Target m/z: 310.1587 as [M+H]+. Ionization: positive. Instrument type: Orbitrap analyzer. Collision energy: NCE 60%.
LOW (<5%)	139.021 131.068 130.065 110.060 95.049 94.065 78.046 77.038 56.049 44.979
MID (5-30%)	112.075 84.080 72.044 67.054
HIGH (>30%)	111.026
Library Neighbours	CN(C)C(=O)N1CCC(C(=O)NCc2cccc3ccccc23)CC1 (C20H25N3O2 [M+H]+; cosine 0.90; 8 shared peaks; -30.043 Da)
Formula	C15H23N3O2S
Smiles	Cc1ccc(CNC(=O)C2CCN(C(=O)N(C)C)CC2)s1
